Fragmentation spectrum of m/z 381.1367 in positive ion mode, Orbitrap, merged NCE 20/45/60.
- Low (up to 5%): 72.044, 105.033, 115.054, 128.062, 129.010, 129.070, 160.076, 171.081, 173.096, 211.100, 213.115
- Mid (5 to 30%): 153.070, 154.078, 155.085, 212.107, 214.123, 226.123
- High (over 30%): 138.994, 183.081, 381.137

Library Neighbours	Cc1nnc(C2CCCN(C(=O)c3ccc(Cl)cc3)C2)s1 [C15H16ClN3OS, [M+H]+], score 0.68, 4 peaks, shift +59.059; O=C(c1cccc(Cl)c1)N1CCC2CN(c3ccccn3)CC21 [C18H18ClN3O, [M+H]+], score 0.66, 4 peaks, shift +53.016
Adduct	[M+H]+
Formula	C22H21ClN2O2
Rdbe	13
Class	Benzenoids > Benzene and substituted derivatives > Benzoyl derivatives
Smiles	c1(C=C2CCN(C(=O)c3ccc(Cl)cc3)CC2)ccc(C2=NCCO2)cc1
